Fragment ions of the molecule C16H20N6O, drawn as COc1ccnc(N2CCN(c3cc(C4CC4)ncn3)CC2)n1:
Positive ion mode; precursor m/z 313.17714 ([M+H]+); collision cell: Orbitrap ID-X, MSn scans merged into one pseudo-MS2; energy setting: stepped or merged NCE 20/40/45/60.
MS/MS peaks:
- Tall (30-100%): 178.09749 313.17708
- Medium (5-30%): 65.03856 96.04433 135.09160 138.06623 152.08169 162.10250
